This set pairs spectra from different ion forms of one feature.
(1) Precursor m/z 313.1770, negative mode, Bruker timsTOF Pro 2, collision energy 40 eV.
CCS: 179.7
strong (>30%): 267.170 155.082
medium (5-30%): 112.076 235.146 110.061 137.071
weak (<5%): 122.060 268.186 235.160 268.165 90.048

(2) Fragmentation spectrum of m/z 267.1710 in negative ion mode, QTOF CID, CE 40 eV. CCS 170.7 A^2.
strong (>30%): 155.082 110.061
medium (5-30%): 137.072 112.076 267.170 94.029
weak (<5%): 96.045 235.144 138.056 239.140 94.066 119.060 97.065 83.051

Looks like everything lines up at 268.1788 from 313.1770 as [M+HCOO]-; 268.1783 from 267.1710 as [M-H]- neutral.
1. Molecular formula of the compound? C14H24N2O3
2. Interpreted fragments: from the [M-H]- precursor, 155.082 C7H11N2O2-, 137.072 C7H9N2O-, 112.076 C6H10NO-, 110.061 C6H8NO-, 94.029 C5H4NO-
3. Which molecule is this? (2S,4S)-N-[2-(1-methoxycyclobutyl)ethyl]-4-methyl-6-oxopiperidine-2-carboxamide
4. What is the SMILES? COC1(CCNC(=O)C2CC(C)CC(=O)N2)CCC1
